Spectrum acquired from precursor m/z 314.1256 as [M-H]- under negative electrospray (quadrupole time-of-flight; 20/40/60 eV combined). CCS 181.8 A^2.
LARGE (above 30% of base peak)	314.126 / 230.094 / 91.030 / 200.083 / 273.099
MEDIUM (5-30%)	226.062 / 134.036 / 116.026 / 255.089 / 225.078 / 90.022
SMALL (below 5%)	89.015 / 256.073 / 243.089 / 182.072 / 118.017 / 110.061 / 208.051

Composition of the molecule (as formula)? C15H17N5O3
Q: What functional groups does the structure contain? amide; nitrile
Structure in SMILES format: Cc1noc(C(NC(=O)c2ccc(C#N)[nH]2)C2CCOCC2)n1
